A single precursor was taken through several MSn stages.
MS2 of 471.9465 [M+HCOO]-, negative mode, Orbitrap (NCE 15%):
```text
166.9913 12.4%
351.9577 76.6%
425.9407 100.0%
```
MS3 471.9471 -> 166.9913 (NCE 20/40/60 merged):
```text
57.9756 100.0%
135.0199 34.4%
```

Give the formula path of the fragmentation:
C15H11IN3O5S- -(C9H8INO3)-> C6H3N2O2S-
- Which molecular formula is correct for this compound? C14H10IN3O3S
- State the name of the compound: 2-{[5-(2-furyl)-1,3,4-oxadiazol-2-yl]sulfanyl}-N-(4-iodophenyl)acetamide
- Connectivity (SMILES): O=C(CSc1nnc(-c2ccco2)o1)Nc1ccc(I)cc1
